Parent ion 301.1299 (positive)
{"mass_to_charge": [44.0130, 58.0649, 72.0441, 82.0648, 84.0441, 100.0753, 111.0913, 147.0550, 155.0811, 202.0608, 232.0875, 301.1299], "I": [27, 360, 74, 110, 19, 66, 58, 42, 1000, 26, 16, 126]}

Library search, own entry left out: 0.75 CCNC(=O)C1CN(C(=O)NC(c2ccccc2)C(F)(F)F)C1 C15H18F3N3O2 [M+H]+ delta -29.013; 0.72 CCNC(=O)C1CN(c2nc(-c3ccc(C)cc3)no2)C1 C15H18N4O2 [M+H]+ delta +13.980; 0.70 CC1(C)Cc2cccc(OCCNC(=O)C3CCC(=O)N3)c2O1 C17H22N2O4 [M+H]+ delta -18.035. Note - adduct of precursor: [M+H]+. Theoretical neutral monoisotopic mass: 300.1222. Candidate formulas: C15H16N4O3 (+1.3 ppm), C9H22Cl2N6O (-2.0 ppm), C13H18F2N4S (+2.0 ppm), C12H20ClF3N2O (+3.3 ppm), C11H20F3N2O2P (+3.9 ppm); 18 CHNOPSFCl formulas within 5 ppm. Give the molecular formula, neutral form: C15H16N4O3. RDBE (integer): 10. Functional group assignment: amide; benzene ring. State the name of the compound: N-ethyl-1-(5-phenyl-1,3,4-oxadiazole-2-carbonyl)azetidine-3-carboxamide. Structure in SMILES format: c1ccccc1-c1nnc(C(=O)N2CC(C(=O)NCC)C2)o1. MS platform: Orbitrap ID-X. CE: 20% (normalized).
